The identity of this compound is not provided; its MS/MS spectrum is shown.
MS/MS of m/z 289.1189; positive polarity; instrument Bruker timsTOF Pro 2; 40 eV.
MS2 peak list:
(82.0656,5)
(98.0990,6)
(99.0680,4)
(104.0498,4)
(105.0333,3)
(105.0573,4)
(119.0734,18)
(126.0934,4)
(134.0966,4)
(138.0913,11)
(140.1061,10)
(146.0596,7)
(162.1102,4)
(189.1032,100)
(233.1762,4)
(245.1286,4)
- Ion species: [M+H-NH3]+
- Monoisotopic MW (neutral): 305.1376
- For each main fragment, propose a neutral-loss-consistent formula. 189.1032 C11H13N2O+; 138.0913 C8H12NO+; 119.0734 C8H9N+
- Is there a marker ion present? 105.0333 = benzoyl
- What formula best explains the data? C15H19N3O4
- Library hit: 3-[4-(4-carbamoylphenyl)piperazin-1-yl]-2-methyl-3-oxopropanoic acid
- Compound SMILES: CC(C(=O)O)C(=O)N1CCN(c2ccc(C(N)=O)cc2)CC1
